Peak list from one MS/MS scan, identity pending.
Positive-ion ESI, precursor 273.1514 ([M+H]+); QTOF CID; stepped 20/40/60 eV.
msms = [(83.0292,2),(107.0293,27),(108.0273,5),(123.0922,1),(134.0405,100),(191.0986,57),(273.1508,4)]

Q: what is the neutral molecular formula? C15H17FN4. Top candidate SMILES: Cc1cnn(CC(C)NCc2cc(C#N)ccc2F)c1.
